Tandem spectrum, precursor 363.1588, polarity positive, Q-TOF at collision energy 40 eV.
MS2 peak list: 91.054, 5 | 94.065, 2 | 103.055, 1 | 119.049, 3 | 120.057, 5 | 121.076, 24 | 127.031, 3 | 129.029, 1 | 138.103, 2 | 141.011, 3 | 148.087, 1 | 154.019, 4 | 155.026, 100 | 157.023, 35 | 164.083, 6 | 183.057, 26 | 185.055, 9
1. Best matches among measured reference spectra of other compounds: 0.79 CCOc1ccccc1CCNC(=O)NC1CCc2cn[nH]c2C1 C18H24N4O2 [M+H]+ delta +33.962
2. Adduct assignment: [M+H]+
3. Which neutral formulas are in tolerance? C18H23ClN4O2 (+1.6 ppm), C19H26N2OS2 (+7.9 ppm), C9H24F2N8OS2 (+9.0 ppm); 86 CHNOPSFCl formulas within 10 ppm
4. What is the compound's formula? C18H23ClN4O2
5. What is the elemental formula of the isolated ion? C18H24ClN4O2+
6. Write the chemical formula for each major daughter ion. 183.057 C10H12ClO+; 155.026 C8H8ClO+; 121.076 C7H9N2+
7. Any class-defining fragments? 91.054 = benzyl/tropylium
8. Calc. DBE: 9
9. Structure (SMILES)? c1c(Cl)ccc(OCC)c1CCNC(=O)NC1CCc2[nH]ncc2C1
10. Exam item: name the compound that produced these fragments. 1-[2-(5-chloro-2-ethoxyphenyl)ethyl]-3-(4,5,6,7-tetrahydro-1H-indazol-5-yl)urea
